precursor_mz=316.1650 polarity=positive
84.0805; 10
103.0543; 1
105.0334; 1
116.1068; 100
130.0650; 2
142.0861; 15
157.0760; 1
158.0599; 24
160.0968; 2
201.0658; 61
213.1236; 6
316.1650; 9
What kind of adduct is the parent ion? [M+H]+. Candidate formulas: C11H22N7O2P (+1.5 ppm), C17H21N3O3 (-1.8 ppm), C8H23FN7O3P (-2.2 ppm); 17 CHNOPSFCl formulas within 5 ppm. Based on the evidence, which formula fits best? C17H21N3O3. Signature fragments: 84.0805 = tetrahydropyridinium (piperidine type). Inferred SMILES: COC1CCCN(C(=O)NCc2coc(-c3ccccc3)n2)C1. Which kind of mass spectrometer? Orbitrap ID-X. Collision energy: 20% (normalized).
